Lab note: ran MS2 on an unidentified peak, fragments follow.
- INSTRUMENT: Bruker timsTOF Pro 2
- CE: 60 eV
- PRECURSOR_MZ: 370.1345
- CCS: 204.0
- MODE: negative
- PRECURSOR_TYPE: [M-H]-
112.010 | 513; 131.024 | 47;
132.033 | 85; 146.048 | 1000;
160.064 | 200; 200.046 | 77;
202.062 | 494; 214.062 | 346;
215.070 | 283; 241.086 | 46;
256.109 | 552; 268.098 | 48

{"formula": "C18H21N5O2S", "smiles": "Cc1csc(NC2CCN(C(=O)c3ccc4[nH]c(=O)n(C)c4c3)CC2)n1"}
